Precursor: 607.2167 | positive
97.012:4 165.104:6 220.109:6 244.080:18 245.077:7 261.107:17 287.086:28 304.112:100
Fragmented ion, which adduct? [2M+H]+
Molecular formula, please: C15H17N3O2S
Key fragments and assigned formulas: 220.109 C11H14N3O2+, 165.104 C9H13N2O+
Translate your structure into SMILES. CC(=O)Nc1cccc(CNC(=O)NCc2cccs2)c1
Instrument: Bruker timsTOF Pro 2
Collision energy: 20 eV
Collision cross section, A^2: 231.8
